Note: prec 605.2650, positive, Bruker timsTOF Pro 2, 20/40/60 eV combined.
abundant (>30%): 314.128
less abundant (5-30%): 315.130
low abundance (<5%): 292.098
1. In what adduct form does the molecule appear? [2M+Na]+
2. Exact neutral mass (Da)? 291.1372
3. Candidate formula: C18H17N3O
